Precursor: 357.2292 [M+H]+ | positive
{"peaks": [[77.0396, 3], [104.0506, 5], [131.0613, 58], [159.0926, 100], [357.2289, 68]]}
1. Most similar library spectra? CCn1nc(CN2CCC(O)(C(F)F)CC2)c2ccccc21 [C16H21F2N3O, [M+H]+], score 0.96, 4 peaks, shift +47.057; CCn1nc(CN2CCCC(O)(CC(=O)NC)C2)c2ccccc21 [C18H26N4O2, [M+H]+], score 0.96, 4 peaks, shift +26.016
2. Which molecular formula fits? C20H28N4O2
3. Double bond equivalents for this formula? 9
4. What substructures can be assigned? amide; tertiary amine; benzene ring; piperidine; morpholine; pyrazole
5. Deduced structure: CCn1nc(CN2CCCC(C(=O)N3CCOCC3)C2)c2ccccc21
6. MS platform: Bruker timsTOF Pro 2
7. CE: stepped 20/40/60 eV
8. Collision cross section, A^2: 190.0
